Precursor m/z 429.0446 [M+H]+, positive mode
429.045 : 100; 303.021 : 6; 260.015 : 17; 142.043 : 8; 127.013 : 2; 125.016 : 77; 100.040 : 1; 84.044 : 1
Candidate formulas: C9H20Cl2FN6O4PS (+1.8 ppm), C18H18Cl2N2O4S (+2.1 ppm), C17H17Cl2F3O5 (-7.5 ppm), C14H20Cl2FN4O2PS (-7.6 ppm), C11H8F4N6O8 (+7.8 ppm); 344 CHNOPSFCl formulas within 10 ppm
Provide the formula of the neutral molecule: C18H18Cl2N2O4S
Which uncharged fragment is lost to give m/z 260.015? C8H8ClNO
Which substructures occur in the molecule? amide; sulfonamide; benzene ring; morpholine; aryl chloride
Structure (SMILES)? O=C(NCc1ccccc1Cl)C1CN(S(=O)(=O)c2ccccc2Cl)CCO1
Title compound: 4-(2-chlorobenzenesulfonyl)-N-[(2-chlorophenyl)methyl]morpholine-2-carboxamide
Instrument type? Bruker timsTOF Pro 2
Collision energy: 20 eV
CCS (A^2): 189.6
